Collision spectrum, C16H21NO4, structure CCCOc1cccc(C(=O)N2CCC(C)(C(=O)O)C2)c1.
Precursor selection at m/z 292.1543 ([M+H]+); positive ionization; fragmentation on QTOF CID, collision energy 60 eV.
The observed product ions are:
major, > 30 %: m/z 93.0336 [C6H5O+] / 121.0288 [C7H5O2+]
moderate, 5–30 %: m/z 77.0385 [C6H5+] / 91.0543 [C7H7+]
minor, ≤ 5 %: m/z 79.0542 [C6H7+] / 105.0702 [C8H9+] / 107.0499 [C7H7O+] / 115.0541 [C9H7+] / 135.0805 [C9H11O+] / 163.0755 [C10H11O2+]
